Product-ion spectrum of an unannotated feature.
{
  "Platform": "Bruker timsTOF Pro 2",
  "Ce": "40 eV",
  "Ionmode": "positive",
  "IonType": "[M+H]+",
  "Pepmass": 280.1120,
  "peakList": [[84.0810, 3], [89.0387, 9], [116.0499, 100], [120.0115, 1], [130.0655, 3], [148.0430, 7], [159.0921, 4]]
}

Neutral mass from [M+H]+: 280.1120 - 1.0073 = 279.1047 Da.
Candidates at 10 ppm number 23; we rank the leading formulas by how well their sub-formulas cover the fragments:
C11H11F2N7 +1.2 ppm, 100%
C13H17N3O2S +2.1 ppm, 100%
C14H18NO3P +8.2 ppm, 100%
C15H18ClNO2 +7.6 ppm, 94%
While C13H17N3O2S and C11H11F2N7 explain an equal share of the peaks, the assignment goes to C13H17N3O2S (+2.1 ppm, RDBE 7).
Explained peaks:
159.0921 C10H11N2+, loss of C3H7NO2S
148.0430 C5H10NO2S+, loss of C8H8N2
116.0499 C8H6N+, loss of C5H12N2O2S
89.0387 C7H5+, loss of C6H13N3O2S
84.0810 C5H10N+, loss of C8H8N2O2S
Note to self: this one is N#Cc1cccc(CNCCN2CCCS2(=O)=O)c1, C13H17N3O2S.
